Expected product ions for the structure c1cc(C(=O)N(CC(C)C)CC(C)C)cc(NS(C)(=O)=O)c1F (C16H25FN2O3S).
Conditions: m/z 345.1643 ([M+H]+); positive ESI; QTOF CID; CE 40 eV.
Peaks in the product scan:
<5% | 126.0353; 136.0440
5-30% | 110.0406; 138.0354; 153.0461; 167.0621; 190.0332; 215.0285; 266.1791; 289.1015
>30% | 111.0482; 137.0276; 154.0542; 210.1168; 216.0130; 233.0397
